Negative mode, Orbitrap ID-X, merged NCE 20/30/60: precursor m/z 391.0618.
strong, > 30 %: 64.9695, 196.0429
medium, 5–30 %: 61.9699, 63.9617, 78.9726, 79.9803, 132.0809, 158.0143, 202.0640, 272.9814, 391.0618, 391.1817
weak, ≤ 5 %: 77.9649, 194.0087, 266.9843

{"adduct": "[M-H]-", "formula": "C18H20N2O2S3", "smiles": "Cc1ccc(C)c(CNS(=O)(=O)c2cc(-c3csc(C)n3)sc2C)c1"}
